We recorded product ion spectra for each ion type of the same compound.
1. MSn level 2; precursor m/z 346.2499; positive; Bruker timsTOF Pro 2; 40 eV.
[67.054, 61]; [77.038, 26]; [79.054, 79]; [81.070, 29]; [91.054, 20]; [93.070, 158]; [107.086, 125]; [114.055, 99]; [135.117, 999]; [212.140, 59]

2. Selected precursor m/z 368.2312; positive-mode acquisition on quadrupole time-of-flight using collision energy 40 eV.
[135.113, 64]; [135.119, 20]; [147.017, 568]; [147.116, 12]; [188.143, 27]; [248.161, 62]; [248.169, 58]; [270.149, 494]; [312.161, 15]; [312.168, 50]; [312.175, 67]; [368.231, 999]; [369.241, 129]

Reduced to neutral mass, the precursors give 345.2426 from 346.2499 as [M+H]+; 345.2420 from 368.2312 as [M+Na]+.
{"formula": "C20H31N3O2", "fragments": "from the [M+H]+ precursor, 212.140 C10H18N3O2+; 135.117 C10H15+; 107.086 C8H11+; 93.070 C7H9+; 79.054 C6H7+", "smiles": "CC(C)(C)c1noc(CCC(=O)N(C)C2C3CC4CC(C3)CC2C4)n1", "name": "N-(adamantan-2-yl)-3-(3-tert-butyl-1,2,4-oxadiazol-5-yl)-N-methylpropanamide"}
